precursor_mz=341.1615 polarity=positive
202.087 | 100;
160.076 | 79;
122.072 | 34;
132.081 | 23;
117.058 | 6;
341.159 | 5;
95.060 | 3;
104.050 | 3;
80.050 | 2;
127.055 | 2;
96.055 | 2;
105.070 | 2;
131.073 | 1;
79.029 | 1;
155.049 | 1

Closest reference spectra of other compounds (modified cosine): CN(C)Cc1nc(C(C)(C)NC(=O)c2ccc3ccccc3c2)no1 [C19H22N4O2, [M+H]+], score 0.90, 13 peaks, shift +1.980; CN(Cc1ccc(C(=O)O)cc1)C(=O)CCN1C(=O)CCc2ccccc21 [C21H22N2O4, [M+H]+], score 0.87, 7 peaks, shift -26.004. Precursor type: [M+H]+. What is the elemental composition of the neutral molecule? C18H20N4O3. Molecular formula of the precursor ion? C18H21N4O3+. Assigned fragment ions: 202.087 C12H12NO2+; 160.076 C10H10NO+; 132.081 C9H10N+; 122.072 C6H8N3+; 117.058 C8H7N+. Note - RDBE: 11. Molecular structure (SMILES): CC(=O)N1CCCc2cc(C(=O)OCCNc3ncccn3)ccc21. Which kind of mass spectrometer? Bruker timsTOF Pro 2. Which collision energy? 20/40/60 eV combined. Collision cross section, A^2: 186.1.
